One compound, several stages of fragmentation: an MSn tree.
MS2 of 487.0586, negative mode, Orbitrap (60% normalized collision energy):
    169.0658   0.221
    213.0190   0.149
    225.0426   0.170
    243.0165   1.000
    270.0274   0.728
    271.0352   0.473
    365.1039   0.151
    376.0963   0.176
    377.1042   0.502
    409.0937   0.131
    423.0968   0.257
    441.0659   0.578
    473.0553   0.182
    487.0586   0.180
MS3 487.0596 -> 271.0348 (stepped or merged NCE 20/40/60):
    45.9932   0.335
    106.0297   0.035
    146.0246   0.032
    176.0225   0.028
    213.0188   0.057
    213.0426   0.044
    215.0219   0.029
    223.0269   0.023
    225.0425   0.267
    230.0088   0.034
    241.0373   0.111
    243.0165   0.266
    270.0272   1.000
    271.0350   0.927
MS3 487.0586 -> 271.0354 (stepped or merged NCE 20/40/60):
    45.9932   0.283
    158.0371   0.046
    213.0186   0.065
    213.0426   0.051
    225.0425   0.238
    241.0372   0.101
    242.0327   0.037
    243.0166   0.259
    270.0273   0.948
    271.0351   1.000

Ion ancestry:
C25H15N2O7S- -(C12H8O2S)-> C13H7N2O5-
C25H15N2O7S- -(C12H8O2S)-> C13H7N2O5-
Q: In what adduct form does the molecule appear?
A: [M-H]-
Q: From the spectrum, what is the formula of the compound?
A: C25H16N2O7S
Q: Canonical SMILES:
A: O=c1c2cc([N+](=O)[O-])ccc2oc2cc(NS(=O)(=O)c3ccc(-c4ccccc4)cc3)cc(O)c12
Q: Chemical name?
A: PGAM1-IN-2
